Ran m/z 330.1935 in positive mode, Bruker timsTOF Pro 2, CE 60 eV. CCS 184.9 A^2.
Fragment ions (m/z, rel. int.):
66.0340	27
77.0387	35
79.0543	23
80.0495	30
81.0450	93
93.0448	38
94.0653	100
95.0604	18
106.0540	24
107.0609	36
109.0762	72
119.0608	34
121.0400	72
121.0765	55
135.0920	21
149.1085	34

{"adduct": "[M+H]+", "neutral_mass": "329.1852", "formula": "C17H23N5O2", "rdbe": "9", "smiles": "c1(C(=O)NCC2CCCOC2c2cnn(CC)c2)cncnc1C", "name": "N-{[(2R,3S)-2-(1-ethyl-1H-pyrazol-4-yl)oxan-3-yl]methyl}-4-methylpyrimidine-5-carboxamide"}
